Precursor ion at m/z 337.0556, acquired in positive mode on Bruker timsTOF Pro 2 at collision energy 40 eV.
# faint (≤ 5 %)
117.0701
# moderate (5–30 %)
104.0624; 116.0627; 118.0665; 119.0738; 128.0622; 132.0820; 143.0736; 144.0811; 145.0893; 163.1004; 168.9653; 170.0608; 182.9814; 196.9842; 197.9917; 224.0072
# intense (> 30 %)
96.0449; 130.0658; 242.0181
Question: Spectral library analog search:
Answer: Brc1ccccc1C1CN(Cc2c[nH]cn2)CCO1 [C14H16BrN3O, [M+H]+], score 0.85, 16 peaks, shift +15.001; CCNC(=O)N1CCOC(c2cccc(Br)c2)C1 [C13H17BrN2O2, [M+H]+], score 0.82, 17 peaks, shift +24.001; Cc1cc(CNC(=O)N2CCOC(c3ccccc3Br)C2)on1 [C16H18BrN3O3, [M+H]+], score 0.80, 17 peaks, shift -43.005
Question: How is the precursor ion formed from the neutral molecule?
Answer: [M+H]+
Question: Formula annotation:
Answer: C15H17BrN2O2
Question: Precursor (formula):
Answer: C15H18BrN2O2+
Question: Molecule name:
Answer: 2-(3-bromophenyl)-4-[(5-methyl-1,2-oxazol-4-yl)methyl]morpholine
Question: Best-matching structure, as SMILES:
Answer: c1ccc(Br)cc1C1CN(Cc2cnoc2C)CCO1
